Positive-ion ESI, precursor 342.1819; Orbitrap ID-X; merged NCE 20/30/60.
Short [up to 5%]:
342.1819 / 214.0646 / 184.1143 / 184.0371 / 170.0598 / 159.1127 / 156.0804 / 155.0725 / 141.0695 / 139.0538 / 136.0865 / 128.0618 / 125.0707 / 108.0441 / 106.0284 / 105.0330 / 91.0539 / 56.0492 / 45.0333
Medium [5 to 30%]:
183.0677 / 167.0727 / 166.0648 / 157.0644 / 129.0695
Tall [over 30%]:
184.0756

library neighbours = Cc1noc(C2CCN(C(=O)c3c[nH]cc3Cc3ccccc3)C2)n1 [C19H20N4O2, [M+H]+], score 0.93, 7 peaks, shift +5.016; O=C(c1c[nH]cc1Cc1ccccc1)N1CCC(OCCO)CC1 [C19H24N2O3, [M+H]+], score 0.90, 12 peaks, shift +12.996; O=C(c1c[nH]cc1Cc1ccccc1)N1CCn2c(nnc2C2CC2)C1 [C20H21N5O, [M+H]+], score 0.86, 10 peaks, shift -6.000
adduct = [M+H]+
formula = C19H23N3O3
fragments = 184.0756 C12H10NO+, 167.0727 C12H9N+, 166.0648 C12H8N+
groups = amide, methoxy, benzene ring, piperazine
smiles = COCC(=O)N1CCN(C(=O)c2c[nH]cc2Cc2ccccc2)CC1
